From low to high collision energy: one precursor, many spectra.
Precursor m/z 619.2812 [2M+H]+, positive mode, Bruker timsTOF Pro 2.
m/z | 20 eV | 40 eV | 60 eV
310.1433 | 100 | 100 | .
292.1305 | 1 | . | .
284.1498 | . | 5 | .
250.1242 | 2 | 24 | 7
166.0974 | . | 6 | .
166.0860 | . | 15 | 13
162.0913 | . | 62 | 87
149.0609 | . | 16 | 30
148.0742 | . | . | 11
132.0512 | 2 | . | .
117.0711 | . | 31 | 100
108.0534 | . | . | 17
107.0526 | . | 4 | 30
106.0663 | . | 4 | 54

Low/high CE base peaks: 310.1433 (C19H20NO3+) / 117.0711 (C9H9+).
FORMULA	C19H19NO3
SMILES	O=C(O)CC(NC(=O)C1CCc2ccccc21)c1ccccc1
